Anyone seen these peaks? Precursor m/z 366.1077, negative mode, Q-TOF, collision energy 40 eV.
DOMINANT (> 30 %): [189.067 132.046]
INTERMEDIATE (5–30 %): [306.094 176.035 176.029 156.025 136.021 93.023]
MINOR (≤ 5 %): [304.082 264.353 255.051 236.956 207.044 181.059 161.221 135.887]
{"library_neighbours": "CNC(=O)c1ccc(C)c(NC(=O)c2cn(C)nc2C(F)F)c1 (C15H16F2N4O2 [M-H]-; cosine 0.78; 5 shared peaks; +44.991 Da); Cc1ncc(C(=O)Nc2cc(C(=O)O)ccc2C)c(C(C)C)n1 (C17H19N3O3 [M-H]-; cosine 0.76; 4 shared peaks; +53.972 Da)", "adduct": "[M-H]-", "candidate_formulas": "C17H16F3N3O3 (+1.6 ppm), C10H24F2N3O5PS (+2.0 ppm), C16H27Cl2NO2S (+2.8 ppm), C11H19ClFN7O4 (-5.8 ppm); 104 CHNOPSFCl formulas within 10 ppm", "formula": "C17H16F3N3O3", "fragments": "189.067 C10H9N2O2-, 136.021 C7H3FNO-, 132.046 C8H6NO-", "rdbe": "10", "groups": "amide; benzene ring; pyridine; trifluoromethyl", "smiles": "CNC(=O)c1ccc(C)c(NC(=O)c2ccnc(OCC(F)(F)F)c2)c1"}
